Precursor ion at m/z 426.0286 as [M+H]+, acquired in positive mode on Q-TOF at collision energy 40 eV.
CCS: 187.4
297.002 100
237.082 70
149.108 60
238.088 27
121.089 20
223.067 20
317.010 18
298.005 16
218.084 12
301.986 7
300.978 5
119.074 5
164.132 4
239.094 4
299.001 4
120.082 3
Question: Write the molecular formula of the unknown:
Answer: C17H17BrFN3O2S
Question: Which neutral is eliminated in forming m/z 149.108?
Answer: C8H5BrFNO2S
Question: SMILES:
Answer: Cc1ccc(NS(=O)(=O)c2cc(Br)c(C#N)cc2F)c(CN(C)C)c1
